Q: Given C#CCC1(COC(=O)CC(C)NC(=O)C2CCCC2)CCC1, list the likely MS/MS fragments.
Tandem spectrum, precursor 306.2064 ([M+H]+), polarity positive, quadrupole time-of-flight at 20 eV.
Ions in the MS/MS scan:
> 30 %: 200.128, 182.118, 104.071 | 5–30 %: 140.108, 97.066, 86.060, 79.054, 69.070
Ion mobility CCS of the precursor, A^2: 180.7
